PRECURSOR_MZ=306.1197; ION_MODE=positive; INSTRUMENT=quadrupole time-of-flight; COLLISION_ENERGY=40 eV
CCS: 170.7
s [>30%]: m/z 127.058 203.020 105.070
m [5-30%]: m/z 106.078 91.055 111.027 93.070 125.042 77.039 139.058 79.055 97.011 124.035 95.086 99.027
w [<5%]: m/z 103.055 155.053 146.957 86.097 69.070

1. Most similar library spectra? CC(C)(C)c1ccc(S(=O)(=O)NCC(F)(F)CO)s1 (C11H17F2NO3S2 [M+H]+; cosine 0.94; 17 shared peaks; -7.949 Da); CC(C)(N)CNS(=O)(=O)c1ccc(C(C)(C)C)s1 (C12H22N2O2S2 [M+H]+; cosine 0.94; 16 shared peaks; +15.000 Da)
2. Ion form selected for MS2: [M+H]+
3. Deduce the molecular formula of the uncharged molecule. C13H23NO3S2
4. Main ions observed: 203.020 C8H11O2S2+; 127.058 C7H11S+; 125.042 C7H9S+
5. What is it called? 5-tert-butyl-N-[(2S)-1-hydroxy-3-methylbutan-2-yl]thiophene-2-sulfonamide
6. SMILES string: CC(C)C(CO)NS(=O)(=O)c1ccc(C(C)(C)C)s1
